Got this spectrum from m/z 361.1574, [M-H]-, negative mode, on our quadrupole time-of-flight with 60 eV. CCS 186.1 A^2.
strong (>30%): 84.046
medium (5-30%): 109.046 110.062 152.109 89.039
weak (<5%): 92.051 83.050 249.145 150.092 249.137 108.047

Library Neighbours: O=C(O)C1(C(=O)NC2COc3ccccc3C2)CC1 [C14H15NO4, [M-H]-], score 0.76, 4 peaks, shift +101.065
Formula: C19H23FN2O4
Fragments: 152.109 C9H14NO-; 110.062 C6H8NO-; 109.046 C7H6F-; 89.039 C7H5-; 84.046 C4H6NO-
Smiles: c1cc(CNC(=O)C2CCN(C(=O)C3(C(=O)O)CC3)CC2)cc(F)c1C
